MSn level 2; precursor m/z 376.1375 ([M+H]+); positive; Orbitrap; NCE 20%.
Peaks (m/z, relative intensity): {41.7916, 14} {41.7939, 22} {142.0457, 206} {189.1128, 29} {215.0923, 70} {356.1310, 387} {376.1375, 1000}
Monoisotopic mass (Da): 375.1307. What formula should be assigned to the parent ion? C18H17F3N5O+. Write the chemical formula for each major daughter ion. 356.1310 C18H16F2N5O+; 215.0923 C11H11N4O+; 142.0457 C7H6F2N+. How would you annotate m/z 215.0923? C11H11N4O+. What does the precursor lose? FH (hydrogen fluoride) to 356.1310. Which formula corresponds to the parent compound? C18H16F3N5O. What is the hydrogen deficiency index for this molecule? 12. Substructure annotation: urea; benzene ring; pyridine; pyrazole; trifluoromethyl. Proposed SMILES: Cn1nc(-c2cccnc2)cc1CNC(=O)Nc1ccc(C(F)(F)F)cc1.
